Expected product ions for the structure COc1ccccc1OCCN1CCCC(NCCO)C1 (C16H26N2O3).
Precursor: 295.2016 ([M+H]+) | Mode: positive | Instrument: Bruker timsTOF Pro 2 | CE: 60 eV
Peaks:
m/z       Abund
83.074    100
96.081    96
82.066    68
77.039    51
121.029   43
110.097   40
91.055    22
